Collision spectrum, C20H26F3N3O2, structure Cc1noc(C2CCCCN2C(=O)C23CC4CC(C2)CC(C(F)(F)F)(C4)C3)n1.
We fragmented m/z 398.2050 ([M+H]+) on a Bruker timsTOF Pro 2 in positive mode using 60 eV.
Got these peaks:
93.0705/22
107.0863/57
127.0362/85
135.0424/48
141.0518/80
147.0423/163 (C7H6F3+)
149.0581/40 (C7H8F3+)
155.0675/29
161.0580/238 (C8H8F3+)
175.0737/83 (C9H10F3+)
203.1052/999 (C11H14F3+)
